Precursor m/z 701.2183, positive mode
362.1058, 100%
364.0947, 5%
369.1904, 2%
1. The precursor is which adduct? [2M+Na]+
2. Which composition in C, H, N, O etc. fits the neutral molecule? C16H21NO5S
3. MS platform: Bruker timsTOF Pro 2
4. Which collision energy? 20 eV
5. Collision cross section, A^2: 257.7
